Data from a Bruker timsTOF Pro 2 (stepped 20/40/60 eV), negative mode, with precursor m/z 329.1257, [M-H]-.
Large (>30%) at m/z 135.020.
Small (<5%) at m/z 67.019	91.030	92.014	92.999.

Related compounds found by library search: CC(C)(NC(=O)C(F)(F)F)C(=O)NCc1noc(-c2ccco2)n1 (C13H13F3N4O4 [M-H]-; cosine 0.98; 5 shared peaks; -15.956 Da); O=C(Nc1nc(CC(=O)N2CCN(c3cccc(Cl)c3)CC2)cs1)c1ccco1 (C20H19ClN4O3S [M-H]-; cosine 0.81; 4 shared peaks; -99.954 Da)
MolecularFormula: C16H18N4O4
Main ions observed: 135.020 C6H3N2O2-
Unsaturation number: 10
Translate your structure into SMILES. N(Cc1noc(-c2ccco2)n1)C(=O)C1(C(=O)NC2CC2)CCC1
